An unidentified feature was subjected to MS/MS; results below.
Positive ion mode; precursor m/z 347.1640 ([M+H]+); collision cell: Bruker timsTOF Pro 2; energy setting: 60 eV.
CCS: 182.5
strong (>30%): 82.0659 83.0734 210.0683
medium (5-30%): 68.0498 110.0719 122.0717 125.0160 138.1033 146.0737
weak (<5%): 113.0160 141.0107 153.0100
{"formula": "C18H23ClN4O", "smiles": "Cn1c(CN2CCC(Oc3ccccc3Cl)C2)nnc1C1CCC1"}
